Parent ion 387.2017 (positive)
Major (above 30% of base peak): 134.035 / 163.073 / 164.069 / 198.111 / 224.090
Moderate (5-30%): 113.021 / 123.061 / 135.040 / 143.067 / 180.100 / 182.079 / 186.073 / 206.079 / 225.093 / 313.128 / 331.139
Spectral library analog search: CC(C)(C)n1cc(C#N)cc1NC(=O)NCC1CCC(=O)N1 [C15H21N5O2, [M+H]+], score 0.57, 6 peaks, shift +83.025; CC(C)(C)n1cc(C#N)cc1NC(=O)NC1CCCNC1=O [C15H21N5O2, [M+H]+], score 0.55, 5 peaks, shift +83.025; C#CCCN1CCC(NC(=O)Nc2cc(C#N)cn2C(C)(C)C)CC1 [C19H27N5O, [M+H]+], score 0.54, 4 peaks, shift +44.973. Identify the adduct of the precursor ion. [M+H]+. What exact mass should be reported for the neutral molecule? 386.1930. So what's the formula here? C18H25F3N4O2. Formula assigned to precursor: C18H26F3N4O2+. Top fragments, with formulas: 224.090 C9H13F3NO2+; 206.079 C9H11F3NO+; 198.111 C8H15F3NO+; 182.079 C7H11F3NO+; 180.100 C8H13F3N+; 164.069 C7H9F3N+; 163.073 C8H10F3+; 134.035 C6H4N3O+. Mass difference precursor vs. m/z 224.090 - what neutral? C9H13N3. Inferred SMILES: CC(O)(C1CCN(C(=O)Nc2cc(C#N)cn2C(C)(C)C)CC1)C(F)(F)F. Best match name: N-(1-tert-butyl-4-cyano-1H-pyrrol-2-yl)-4-(1,1,1-trifluoro-2-hydroxypropan-2-yl)piperidine-1-carboxamide. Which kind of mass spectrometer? Bruker timsTOF Pro 2. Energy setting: 40 eV. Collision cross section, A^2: 196.2.
